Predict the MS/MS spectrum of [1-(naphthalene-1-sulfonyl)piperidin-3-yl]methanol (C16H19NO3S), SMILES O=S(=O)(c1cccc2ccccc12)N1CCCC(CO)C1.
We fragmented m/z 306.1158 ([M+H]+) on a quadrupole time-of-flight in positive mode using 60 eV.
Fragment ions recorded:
W (up to 5%) | 84.082 [C5H10N+], 96.081 [C6H10N+], 115.055, 155.061
M (5 to 30%) | 77.039 [C6H5+], 126.047 [C10H6+]
S (over 30%) | 127.055 [C10H7+]
CCS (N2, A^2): 162.9
